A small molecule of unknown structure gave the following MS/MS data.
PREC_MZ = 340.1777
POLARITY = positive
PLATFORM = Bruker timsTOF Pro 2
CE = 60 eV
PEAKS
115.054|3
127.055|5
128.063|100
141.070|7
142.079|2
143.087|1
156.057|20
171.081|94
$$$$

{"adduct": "[M+H]+", "formula": "C18H21N5O2", "smiles": "c1cc2cc(OC)ccc2cc1Cn1nnnc1N1CCCOCC1", "name": "4-{1-[(6-methoxynaphthalen-2-yl)methyl]-1H-1,2,3,4-tetrazol-5-yl}-1,4-oxazepane"}
